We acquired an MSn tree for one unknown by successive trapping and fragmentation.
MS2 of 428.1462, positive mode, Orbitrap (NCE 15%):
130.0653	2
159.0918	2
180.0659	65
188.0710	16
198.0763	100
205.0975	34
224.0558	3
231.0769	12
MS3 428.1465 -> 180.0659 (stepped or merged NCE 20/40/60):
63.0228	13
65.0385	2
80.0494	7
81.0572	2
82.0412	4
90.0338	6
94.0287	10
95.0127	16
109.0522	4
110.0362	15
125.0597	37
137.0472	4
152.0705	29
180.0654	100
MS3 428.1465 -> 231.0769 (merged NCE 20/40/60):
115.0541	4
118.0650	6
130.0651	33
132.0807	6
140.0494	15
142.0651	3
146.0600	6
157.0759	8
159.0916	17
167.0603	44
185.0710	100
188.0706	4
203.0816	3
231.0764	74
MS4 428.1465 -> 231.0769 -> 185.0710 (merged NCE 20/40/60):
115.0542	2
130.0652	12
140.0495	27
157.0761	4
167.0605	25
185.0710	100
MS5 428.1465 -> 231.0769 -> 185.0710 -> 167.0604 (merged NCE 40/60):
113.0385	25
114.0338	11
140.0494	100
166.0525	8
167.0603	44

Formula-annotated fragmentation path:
C21H22N3O7+ -(C12H12N2O4)-> C9H10NO3+
C21H22N3O7+ -(C9H11NO4)-> C12H11N2O3+ -(CH2O2)-> C11H9N2O+ -(H2O)-> C11H7N2+
{"adduct": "[M+H]+", "formula": "C21H21N3O7", "class": "Organic acids and derivatives > Carboxylic acids and derivatives", "smiles": "c1ccc2c(CC(NC(=O)Nc3cc(OC)c(OC)cc3C(=O)O)C(=O)O)c[nH]c2c1"}
